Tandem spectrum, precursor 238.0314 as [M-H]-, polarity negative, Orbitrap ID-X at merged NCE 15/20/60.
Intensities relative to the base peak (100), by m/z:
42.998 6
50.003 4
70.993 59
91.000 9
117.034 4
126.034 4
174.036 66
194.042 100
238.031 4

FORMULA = C11H7F2NO3
SMILES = O=C(O)c1oc(-c2ccccc2)nc1C(F)F
